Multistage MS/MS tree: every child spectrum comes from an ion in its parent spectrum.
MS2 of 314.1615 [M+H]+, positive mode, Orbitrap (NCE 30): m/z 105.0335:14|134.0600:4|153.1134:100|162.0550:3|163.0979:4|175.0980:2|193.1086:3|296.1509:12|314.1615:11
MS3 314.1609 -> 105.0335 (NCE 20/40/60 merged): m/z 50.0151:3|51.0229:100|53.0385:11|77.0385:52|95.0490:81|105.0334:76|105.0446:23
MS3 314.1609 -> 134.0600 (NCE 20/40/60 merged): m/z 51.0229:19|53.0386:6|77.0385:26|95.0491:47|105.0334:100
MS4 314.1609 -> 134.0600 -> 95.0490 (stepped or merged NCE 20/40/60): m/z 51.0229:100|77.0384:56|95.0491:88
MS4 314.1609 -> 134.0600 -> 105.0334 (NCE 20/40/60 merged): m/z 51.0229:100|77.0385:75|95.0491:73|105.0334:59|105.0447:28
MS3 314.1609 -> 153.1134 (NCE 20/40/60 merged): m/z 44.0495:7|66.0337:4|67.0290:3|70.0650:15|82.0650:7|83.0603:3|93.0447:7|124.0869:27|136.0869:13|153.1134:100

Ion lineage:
C16H20N5O2+ -(C9H15N5O)-> C7H5O+
C16H20N5O2+ -(C8H12N4O)-> C8H8NO+ -(C2HN)-> C6H7O+
C16H20N5O2+ -(C8H12N4O)-> C8H8NO+ -(CH3N)-> C7H5O+
C16H20N5O2+ -(C9H7NO2)-> C7H13N4+
formula	C16H19N5O2
smiles	CN(C)c1ccnc(CNC(=O)CNC(=O)c2ccccc2)n1
